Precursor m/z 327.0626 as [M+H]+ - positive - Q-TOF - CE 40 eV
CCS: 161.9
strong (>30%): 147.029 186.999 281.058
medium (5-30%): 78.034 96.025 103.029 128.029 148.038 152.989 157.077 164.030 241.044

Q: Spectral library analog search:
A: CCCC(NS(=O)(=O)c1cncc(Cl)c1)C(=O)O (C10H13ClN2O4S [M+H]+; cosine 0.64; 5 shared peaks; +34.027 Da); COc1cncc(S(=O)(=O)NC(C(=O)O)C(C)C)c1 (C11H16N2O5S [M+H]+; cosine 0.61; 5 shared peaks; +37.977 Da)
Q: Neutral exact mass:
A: 326.0548
Q: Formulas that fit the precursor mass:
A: C11H13F3N2O4S (+1.6 ppm), C9H10F4N6OS (-6.0 ppm), C9H16ClF4N2O2P (-6.4 ppm), C9H13ClF2N6OS (+7.7 ppm), C11H10F4N2O5 (+8.4 ppm); 100 CHNOPSFCl formulas within 10 ppm
Q: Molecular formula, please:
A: C11H13F3N2O4S
Q: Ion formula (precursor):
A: C11H14F3N2O4S+
Q: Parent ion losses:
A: CH2O2 (formic acid (or H2O + CO)) to 281.058
Q: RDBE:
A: 5
Q: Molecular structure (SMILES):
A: O=S(=O)(NC(C(=O)O)C(C)C)c1cccnc1C(F)(F)F
